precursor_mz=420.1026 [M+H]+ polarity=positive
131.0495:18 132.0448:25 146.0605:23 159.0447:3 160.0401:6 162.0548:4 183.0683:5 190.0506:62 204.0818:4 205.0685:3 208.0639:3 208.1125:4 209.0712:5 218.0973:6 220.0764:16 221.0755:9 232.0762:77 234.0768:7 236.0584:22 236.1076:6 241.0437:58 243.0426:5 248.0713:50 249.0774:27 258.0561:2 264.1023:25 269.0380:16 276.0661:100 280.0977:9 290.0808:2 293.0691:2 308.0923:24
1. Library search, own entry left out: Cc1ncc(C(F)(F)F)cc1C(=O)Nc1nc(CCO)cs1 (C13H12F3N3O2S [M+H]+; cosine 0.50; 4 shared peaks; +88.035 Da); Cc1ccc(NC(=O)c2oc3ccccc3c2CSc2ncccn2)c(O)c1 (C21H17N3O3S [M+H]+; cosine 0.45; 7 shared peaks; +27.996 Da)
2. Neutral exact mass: 419.0940
3. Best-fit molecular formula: C22H17N3O4S
4. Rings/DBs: 16
5. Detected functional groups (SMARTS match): ester, amide, methoxy, thioether, benzene ring, furan, pyrimidine
6. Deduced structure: O(C)C(=O)c1cccc(NC(=O)c2oc3ccccc3c2CSc2ncccn2)c1
7. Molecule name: methyl 3-{3-[(pyrimidin-2-ylsulfanyl)methyl]-1-benzofuran-2-amido}benzoate
8. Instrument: Bruker timsTOF Pro 2
9. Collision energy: 40 eV
10. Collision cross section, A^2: 198.1
